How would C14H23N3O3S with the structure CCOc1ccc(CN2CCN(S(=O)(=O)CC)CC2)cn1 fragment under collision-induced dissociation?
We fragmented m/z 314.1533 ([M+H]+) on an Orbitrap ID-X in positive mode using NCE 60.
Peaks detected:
- > 30 %: 108.0439
- 5–30 %: 80.0491 / 136.0753
- ≤ 5 %: 53.0383
